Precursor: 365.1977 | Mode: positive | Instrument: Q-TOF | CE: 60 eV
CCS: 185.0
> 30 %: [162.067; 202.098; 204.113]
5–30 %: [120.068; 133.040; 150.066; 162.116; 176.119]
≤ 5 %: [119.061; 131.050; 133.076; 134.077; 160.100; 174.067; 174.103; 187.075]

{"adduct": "[M+H]+", "precursor_ion": "C21H25N4O2+", "formula": "C21H24N4O2", "groups": "aniline nitrogen, urea, benzene ring, pyridine, pyrrolidine, furan", "smiles": "CN(Cc1cc2ccccc2o1)C(=O)NCc1ccnc(N2CCCC2)c1"}
